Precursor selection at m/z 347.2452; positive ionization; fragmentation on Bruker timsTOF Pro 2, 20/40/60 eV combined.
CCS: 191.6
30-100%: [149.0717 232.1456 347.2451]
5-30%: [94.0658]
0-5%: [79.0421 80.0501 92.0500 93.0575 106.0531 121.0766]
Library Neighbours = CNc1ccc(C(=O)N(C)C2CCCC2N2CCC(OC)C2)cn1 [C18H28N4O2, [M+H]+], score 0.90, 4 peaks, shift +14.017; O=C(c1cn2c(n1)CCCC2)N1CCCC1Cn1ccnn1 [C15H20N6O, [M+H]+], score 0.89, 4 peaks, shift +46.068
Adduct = [M+H]+
Formula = C19H30N4O2
Groups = amide; tertiary amine; pyridine; morpholine; pyrrolidine
Smiles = n1cc(C(=O)N2CCCC2CN2CC(C)OC(C)C2)ccc1N(C)C
